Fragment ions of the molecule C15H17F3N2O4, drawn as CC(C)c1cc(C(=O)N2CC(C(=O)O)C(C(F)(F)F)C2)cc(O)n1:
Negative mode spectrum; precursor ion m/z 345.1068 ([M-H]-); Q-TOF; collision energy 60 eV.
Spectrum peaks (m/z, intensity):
mass/charge | relative abundance
108.0828 | 8
119.0263 | 44
132.0315 | 8
136.0774 | 13
159.0560 | 13
161.0731 | 100
213.1023 | 6
240.0904 | 7
Collision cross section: 174.8
